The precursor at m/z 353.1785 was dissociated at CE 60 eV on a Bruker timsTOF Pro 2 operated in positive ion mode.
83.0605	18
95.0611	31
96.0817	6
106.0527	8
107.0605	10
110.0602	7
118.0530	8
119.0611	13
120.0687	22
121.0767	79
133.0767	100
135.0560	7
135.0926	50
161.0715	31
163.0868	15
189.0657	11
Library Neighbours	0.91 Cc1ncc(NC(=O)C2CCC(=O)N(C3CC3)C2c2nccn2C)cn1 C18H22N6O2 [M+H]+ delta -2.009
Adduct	[M+H]+
Formula	C17H22F2N4O2
Fragments	189.0657 C10H9N2O2+; 163.0868 C9H11N2O+; 161.0715 C9H9N2O+; 120.0687 C7H8N2+; 83.0605 C4H7N2+
Smiles	O=C1CCC(C(=O)NC2CC(F)(F)C2)C(c2nccn2C)N1C1CC1
Name	(2S,3S)-1-cyclopropyl-N-(3,3-difluorocyclobutyl)-2-(1-methyl-1H-imidazol-2-yl)-6-oxopiperidine-3-carboxamide
